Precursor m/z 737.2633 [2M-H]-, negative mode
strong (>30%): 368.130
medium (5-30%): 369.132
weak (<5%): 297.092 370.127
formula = C16H23N3O5S
rdbe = 7
smiles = c1(C)c(C)cc(C(=O)O)cc1S(=O)(=O)N1CCN(C(=O)NCC)CC1
instrument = Bruker timsTOF Pro 2
collision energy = 20 eV
ccs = 265.3
